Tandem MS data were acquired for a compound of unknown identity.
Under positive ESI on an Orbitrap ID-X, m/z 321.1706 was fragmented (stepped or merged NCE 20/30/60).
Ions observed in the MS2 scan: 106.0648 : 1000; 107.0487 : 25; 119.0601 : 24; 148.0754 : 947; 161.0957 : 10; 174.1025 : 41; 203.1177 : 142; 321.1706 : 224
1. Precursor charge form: [M+H]+
2. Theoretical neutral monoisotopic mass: 320.1637
3. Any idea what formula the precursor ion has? C19H21N4O+
4. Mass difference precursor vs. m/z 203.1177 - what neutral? C7H6N2
5. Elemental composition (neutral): C19H20N4O
6. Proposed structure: CC(=O)Nc1ccc(CN2CC(n3cnc4ccccc43)C2)cc1
